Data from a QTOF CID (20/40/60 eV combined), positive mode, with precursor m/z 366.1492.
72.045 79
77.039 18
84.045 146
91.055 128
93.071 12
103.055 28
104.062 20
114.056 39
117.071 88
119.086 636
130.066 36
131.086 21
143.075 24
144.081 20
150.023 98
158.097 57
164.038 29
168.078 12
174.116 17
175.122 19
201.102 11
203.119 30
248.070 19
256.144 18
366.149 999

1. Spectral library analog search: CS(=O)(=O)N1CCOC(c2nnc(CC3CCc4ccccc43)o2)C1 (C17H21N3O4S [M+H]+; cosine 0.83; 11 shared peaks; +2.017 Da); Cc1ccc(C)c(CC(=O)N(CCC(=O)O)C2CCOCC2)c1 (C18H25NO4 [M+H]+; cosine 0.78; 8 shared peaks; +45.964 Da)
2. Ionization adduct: [M+H]+
3. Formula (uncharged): C17H23N3O4S
4. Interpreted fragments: 150.023 C4H8NO3S+, 119.086 C9H11+, 117.071 C9H9+, 91.055 C7H7+, 84.045 C4H6NO+, 72.045 C3H6NO+
5. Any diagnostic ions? 91.055 = benzyl/tropylium
6. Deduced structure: Cc1ccccc1C(C)Cc1nnc(C2CN(S(C)(=O)=O)CCO2)o1
